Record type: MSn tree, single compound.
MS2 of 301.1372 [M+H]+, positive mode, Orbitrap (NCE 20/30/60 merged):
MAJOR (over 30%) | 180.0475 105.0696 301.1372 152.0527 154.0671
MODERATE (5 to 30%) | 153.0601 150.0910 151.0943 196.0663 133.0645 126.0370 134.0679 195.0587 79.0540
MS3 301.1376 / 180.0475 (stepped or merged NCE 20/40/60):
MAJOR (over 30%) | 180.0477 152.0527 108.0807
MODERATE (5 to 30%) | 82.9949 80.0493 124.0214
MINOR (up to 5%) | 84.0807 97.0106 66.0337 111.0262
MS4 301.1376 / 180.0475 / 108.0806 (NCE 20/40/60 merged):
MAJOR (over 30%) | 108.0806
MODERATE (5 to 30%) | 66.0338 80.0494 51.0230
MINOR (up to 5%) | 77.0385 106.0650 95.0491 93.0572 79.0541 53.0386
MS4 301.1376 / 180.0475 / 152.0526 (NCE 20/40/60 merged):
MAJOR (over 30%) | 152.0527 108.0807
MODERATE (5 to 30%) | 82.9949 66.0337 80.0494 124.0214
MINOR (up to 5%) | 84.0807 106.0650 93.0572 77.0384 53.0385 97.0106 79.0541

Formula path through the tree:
C17H21N2OS+, minus C8H11N gives C9H10NOS+, minus C2OS gives C7H10N+
C17H21N2OS+, minus C8H11N gives C9H10NOS+, minus CO gives C8H10NS+
1. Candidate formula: C17H20N2OS
2. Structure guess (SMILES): C1CCc2cc(C(=O)NCc3ccc(C)cc3)sc2N1C
3. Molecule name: 7-METHYL-N-[(4-METHYLPHENYL)METHYL]-4H,5H,6H,7H-THIENO[2,3-B]PYRIDINE-2-CARBOXAMIDE
